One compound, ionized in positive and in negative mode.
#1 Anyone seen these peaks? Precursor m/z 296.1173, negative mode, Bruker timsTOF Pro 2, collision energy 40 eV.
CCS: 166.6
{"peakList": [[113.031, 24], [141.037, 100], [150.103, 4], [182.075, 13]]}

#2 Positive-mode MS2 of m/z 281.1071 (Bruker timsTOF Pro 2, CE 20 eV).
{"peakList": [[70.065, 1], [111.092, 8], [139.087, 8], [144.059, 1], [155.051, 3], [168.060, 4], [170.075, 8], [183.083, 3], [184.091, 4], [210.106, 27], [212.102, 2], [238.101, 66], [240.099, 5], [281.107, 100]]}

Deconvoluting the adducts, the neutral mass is 297.1246 from 296.1173 as [M-H]-; 297.1264 from 281.1071 as [M+H-NH3]+.
Anyone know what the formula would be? C12H19N5O2S. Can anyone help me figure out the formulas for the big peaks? from the [M+H-NH3]+ precursor, 238.101 C11H16N3OS+; 210.106 C10H16N3S+; 184.091 C8H14N3S+; 170.075 C7H12N3S+; 168.060 C7H10N3S+. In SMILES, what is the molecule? CC(Sc1nnc(C(C)C)n1C1CC1)C(=O)NC(N)=O.
